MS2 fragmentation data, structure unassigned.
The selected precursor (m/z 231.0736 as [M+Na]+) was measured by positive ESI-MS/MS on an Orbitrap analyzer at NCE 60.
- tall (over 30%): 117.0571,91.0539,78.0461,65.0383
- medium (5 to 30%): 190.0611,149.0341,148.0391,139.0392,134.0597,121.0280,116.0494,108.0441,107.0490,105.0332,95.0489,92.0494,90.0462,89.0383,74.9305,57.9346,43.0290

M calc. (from [M+Na]+): 231.0736 - 22.9892 = 208.0844 Da
3 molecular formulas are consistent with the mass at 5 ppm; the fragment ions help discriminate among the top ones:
C8H14F2N2S -0.9 ppm, 35%
C10H12N2O3 -2.0 ppm, 94%
C5H13ClN6O +2.1 ppm, 11%
In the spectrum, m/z 95.0489 is attributed to C6H7O+ from C10H12N2O3, which C8H14F2N2S cannot reproduce.
Consensus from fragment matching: C10H12N2O3 (-2.0 ppm error, RDBE 6).
How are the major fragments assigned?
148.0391 C8H6NO2+, loss of C2H6NNaO
105.0332 C7H5O+, loss of C3H7N2NaO2; benzoyl
95.0489 C6H7O+, loss of C4H5N2NaO2
78.0461 C6H6+, loss of C4H6N2NaO3
43.0290 CH3N2+, loss of C9H9NaO3
The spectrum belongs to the C10H12N2O3 compound CN(C)C(=O)Nc1cccc(C(=O)O)c1.
